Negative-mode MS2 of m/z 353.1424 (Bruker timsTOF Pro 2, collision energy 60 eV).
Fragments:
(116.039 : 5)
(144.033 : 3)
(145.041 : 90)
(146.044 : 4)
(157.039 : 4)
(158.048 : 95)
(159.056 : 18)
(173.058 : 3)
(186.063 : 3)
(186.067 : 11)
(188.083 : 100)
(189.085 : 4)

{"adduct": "[M-H]-", "neutral_mass": "354.1492", "formula": "C19H19FN4O2", "smiles": "[nH]1c(CN(C)C(=O)NCCc2ccccc2F)nc2ccccc2c1=O"}
